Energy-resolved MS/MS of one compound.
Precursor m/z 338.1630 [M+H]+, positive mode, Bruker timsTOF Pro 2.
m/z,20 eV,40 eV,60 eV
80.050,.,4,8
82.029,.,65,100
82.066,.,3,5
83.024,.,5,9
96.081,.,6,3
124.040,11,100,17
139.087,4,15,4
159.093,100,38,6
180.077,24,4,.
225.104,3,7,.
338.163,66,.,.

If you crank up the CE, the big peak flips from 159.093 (C7H12FN2O+) to 82.029 (C4H4NO+).
{"fragments": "180.077 C8H10N3O2+, 159.093 C7H12FN2O+, 139.087 C7H11N2O+, 124.040 C6H6NO2+, 82.029 C4H4NO+", "formula": "C15H20FN5O3", "smiles": "Cc1nnc(N2CC(F)CC2CN(C)C(=O)c2c(C)noc2C)o1"}
